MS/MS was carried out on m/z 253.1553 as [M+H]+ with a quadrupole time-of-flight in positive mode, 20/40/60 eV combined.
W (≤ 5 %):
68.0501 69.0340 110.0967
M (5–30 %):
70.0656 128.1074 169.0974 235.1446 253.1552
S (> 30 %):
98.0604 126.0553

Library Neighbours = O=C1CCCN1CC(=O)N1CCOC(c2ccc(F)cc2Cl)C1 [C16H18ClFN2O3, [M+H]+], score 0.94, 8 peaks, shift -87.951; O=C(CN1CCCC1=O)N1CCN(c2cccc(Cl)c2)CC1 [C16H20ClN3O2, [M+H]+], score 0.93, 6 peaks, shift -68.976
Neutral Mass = 252.1474
Formula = C13H20N2O3
Fragments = 235.1446 C13H19N2O2+, 169.0974 C8H13N2O2+, 128.1074 C7H14NO+, 126.0553 C6H8NO2+, 98.0604 C5H8NO+, 70.0656 C4H8N+, 69.0340 C4H5O+
Rdbe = 5
Smiles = O=C(CN1CCCC1=O)N1CCOCC2(CC2)C1
